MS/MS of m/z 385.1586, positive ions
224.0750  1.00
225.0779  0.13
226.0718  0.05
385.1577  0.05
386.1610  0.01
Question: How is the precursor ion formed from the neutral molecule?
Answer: [M+H]+
Question: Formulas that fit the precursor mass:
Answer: C16H27F2O6P (0.0 ppm), C21H24N2O3S (+1.5 ppm), C18H23ClF2N4O (-4.0 ppm), C23H25ClO3 (+5.5 ppm); 113 CHNOPSFCl formulas within 10 ppm
Question: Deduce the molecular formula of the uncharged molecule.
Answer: C21H24N2O3S
Question: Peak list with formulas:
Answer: 224.0750 C11H14NO2S+
Question: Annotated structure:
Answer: c12ccccc1N(C(=O)C1CCCCN1S(=O)(=O)c1ccccc1)C(C)C2
Question: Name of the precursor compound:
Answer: 1-[1-(benzenesulfonyl)piperidine-2-carbonyl]-2-methyl-2,3-dihydro-1H-indole
Question: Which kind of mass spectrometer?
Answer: Bruker timsTOF Pro 2
Question: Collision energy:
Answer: 20 eV
Question: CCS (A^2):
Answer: 185.4
